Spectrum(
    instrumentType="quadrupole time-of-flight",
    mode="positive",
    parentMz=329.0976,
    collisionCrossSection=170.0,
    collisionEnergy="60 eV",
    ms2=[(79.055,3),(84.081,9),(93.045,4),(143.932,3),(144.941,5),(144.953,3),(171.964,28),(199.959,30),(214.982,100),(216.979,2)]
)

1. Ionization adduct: [M+H]+
2. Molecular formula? C13H21BrN4O
3. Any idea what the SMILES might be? CC(C)c1n[nH]c(C(=O)N2CCCC(NC)C2)c1Br
